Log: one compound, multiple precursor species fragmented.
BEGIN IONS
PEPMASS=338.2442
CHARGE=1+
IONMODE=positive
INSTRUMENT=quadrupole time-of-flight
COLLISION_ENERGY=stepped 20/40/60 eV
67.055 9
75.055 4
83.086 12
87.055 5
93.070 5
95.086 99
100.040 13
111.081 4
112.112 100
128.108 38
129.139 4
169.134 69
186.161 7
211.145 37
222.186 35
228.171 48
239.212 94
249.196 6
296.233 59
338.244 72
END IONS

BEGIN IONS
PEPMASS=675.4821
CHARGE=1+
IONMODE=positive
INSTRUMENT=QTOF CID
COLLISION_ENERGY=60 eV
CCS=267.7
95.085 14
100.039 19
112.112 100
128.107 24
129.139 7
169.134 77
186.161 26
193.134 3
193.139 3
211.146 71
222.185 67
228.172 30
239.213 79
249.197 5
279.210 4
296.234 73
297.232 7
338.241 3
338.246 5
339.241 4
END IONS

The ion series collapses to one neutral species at 337.2369 from 338.2442 as [M+H]+, 337.2374 from 675.4821 as [2M+H]+.
- Elemental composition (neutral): C18H31N3O3
- Key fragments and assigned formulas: from the [2M+H]+ precursor, 296.234 C16H30N3O2+, 239.213 C14H27N2O+, 211.146 C11H19N2O2+, 169.134 C9H17N2O+, 112.112 C7H14N+
- Any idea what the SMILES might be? CC(=O)NCC(=O)NCC1CCC(NC(=O)CC2CCCC2)CC1
